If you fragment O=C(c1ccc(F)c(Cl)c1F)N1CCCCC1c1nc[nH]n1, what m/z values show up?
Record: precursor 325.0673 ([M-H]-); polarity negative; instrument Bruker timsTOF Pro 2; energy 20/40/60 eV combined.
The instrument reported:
146.034 (112), 146.982 (191, C6H2ClF2-), 177.078 (71, C8H9N4O-), 220.991 (107), 278.050 (328, C13H10ClFN3O-), 305.061 (999, C14H11ClFN4O-)
Ion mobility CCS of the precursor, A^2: 241.0
